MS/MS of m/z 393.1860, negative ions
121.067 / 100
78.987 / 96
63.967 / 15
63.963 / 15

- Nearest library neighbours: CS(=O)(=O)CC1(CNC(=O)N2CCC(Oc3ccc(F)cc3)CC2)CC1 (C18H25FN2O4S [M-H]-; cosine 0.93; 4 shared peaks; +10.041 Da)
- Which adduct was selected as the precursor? [M-H]-
- Neutral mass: 394.1926
- Formula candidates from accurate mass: C14H29F3N2O7 (+1.5 ppm), C20H30N2O4S (+1.6 ppm), C13H25ClF2N10 (+3.2 ppm), C24H22N6 (+6.8 ppm), C16H31F4O4P (+9.3 ppm); 84 CHNOPSFCl formulas within 10 ppm
- Neutral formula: C20H30N2O4S
- Which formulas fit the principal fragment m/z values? 121.067 C8H9O-, 78.987 CH3O2S-, 63.963 O2S-
- Deduced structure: C1CC(Oc2ccc(C)c(C)c2)CCN1C(=O)NCC1(CS(C)(=O)=O)CC1
- Exam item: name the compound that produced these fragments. 4-(3,4-dimethylphenoxy)-N-{[1-(methanesulfonylmethyl)cyclopropyl]methyl}piperidine-1-carboxamide
- Instrument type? Bruker timsTOF Pro 2
- Energy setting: 40 eV
- CCS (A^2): 208.8
